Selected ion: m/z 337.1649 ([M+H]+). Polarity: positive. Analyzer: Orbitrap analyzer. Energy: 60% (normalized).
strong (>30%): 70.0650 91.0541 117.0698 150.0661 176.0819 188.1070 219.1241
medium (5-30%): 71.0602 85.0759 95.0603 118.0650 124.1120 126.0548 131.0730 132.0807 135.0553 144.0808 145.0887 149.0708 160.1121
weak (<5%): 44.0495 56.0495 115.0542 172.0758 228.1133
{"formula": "C19H20N4O2", "fragments": "219.1241 C11H15N4O+; 188.1070 C12H14NO+; 176.0819 C9H10N3O+; 150.0661 C7H8N3O+; 144.0808 C10H10N+; 91.0541 C7H7+; 85.0759 C4H9N2+; 70.0650 C4H8N+", "smiles": "Cc1ccc2oc(N3CCN(C(=O)Cc4ccccc4)CC3)nc2n1"}
